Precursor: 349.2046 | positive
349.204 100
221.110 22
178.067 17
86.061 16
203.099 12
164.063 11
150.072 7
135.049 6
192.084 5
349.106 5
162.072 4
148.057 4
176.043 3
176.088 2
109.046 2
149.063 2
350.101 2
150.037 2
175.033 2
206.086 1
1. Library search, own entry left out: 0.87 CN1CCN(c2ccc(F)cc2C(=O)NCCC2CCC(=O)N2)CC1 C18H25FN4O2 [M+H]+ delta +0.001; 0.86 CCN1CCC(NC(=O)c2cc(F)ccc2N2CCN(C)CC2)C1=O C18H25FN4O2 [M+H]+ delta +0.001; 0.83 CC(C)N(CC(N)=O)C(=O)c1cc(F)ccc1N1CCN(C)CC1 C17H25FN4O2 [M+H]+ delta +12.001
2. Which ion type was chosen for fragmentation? [M+H]+
3. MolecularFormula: C18H25FN4O2
4. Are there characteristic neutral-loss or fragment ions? 109.046 = fluorobenzyl
5. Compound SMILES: CN1CCN(c2ccc(F)cc2C(=O)N2CCCC(C(N)=O)C2)CC1
6. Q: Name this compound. 1-[5-fluoro-2-(4-methylpiperazin-1-yl)benzoyl]piperidine-3-carboxamide
7. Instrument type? Bruker timsTOF Pro 2
8. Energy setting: 20/40/60 eV combined
9. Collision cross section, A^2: 176.4
